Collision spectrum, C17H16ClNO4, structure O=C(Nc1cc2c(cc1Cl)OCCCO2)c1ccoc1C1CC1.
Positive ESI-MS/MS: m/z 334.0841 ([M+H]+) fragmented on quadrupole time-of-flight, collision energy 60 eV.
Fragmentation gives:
# Peak m/z,Abund %,Annotation
214.087,4,C13H12NO2+
156.045,5,C10H6NO+
136.042,2,
135.045,8,C8H7O2+
107.050,30,C7H7O+
79.055,52,C6H7+
77.039,100,C6H5+
